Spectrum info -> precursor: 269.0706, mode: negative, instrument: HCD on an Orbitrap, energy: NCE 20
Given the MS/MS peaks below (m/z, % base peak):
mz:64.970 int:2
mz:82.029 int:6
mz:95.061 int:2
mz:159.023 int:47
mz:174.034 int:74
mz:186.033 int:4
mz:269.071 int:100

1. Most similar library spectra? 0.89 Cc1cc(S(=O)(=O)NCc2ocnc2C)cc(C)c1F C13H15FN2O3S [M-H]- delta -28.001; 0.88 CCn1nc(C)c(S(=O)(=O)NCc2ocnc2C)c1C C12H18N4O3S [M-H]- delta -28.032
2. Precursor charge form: [M-H]-
3. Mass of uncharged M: 270.0787
4. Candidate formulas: C9H18O7S (+2.0 ppm), C10H14N4O3S (-2.9 ppm), C11H20Cl2O3 (-4.0 ppm), C10H11F5N2O (-4.7 ppm); 15 CHNOPSFCl formulas within 5 ppm
5. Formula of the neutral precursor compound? C10H14N4O3S
6. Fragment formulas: 174.034 C5H8N3O2S-; 159.023 C5H7N2O2S-; 82.029 C4H4NO-
7. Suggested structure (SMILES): Cn1cc(S(=O)(=O)NCc2ocnc2C)c(C)n1
8. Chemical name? 1,3-dimethyl-N-[(4-methyl-1,3-oxazol-5-yl)methyl]-1H-pyrazole-4-sulfonamide
